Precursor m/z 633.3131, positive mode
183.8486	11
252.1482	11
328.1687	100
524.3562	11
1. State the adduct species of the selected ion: [2M+Na]+
2. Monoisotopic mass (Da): 305.1627
3. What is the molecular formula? C17H23NO4
4. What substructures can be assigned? carboxylic acid; amide; benzene ring; piperidine
5. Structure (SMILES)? CC(C)Oc1ccccc1CC(=O)N1CCCCC1C(=O)O
6. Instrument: Bruker timsTOF Pro 2
7. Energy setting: 20 eV
8. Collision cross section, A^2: 228.7
